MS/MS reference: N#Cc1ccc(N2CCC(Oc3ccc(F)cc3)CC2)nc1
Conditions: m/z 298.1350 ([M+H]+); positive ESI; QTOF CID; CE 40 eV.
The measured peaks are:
103.029 0.18 (C6H3N2+)
105.045 0.05 (C6H5N2+)
120.056 0.04 (C6H6N3+)
130.041 0.07
131.061 0.05
132.056 1.00
144.056 0.11
146.072 0.14
157.063 0.04 (C11H9O+)
158.072 0.65 (C9H8N3+)
171.079 0.03
172.087 0.06 (C10H10N3+)
184.088 0.03
186.103 0.19
